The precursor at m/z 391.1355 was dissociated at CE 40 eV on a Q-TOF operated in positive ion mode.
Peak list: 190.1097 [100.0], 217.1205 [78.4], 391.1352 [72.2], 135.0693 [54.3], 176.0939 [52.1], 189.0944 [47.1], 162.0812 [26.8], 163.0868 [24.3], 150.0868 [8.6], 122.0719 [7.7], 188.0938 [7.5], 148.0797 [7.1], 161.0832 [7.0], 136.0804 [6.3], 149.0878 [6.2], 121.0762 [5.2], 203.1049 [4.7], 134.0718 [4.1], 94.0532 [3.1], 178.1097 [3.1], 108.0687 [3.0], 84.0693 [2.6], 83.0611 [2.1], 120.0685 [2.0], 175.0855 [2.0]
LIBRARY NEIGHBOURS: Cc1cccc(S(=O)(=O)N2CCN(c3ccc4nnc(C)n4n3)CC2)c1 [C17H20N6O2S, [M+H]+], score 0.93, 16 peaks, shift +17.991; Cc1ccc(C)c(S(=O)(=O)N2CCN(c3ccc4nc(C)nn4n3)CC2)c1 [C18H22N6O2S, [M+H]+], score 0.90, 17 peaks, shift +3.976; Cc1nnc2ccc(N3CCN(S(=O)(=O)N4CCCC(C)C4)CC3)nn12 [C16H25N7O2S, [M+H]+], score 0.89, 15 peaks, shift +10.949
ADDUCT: [M+H]+
NEUTRAL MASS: 390.1274
FORMULA: C17H19FN6O2S
SMILES: Cc1cccc(S(=O)(=O)N2CCN(c3ccc4nnc(C)n4n3)CC2)c1F
NAME: 1-(2-fluoro-3-methylbenzenesulfonyl)-4-{3-methyl-[1,2,4]triazolo[4,3-b]pyridazin-6-yl}piperazine
